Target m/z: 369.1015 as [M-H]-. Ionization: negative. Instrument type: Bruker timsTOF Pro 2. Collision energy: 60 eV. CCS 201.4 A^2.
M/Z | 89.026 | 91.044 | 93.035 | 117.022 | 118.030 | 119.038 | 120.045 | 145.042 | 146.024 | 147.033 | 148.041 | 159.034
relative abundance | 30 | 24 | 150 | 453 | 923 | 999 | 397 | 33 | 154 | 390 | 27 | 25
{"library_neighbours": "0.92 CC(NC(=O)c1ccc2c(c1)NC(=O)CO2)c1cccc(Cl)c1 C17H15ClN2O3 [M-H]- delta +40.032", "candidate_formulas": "C20H19ClN2O3 (+1.0 ppm), C19H19N2O4P (+1.4 ppm), C17H18F3N2O2P (+8.0 ppm); 129 CHNOPSFCl formulas within 10 ppm", "formula": "C20H19ClN2O3", "fragments": "146.024 C8H4NO2-, 145.042 C8H5N2O-, 120.045 C7H6NO-, 118.030 C7H4NO-, 93.035 C6H5O-", "smiles": "c1(Cl)ccc(C(NC(=O)c2ccc3c(c2)NC(=O)CO3)C2CCC2)cc1"}
